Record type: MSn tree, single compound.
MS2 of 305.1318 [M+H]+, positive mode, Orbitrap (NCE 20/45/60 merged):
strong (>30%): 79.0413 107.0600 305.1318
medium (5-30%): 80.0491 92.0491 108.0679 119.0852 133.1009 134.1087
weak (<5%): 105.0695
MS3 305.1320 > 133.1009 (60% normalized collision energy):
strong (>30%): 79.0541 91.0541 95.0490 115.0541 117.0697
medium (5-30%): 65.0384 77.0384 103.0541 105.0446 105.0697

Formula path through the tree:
C16H21N2O2S+ -(C6H8N2O2S)-> C10H13+
{"formula": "C16H20N2O2S", "smiles": "Cc1cc(S(=O)(=O)NCc2cccnc2)c(C)c(C)c1C", "name": "(3-pyridylmethyl)[(2,3,4,5-tetramethylphenyl)sulfonyl]amine"}
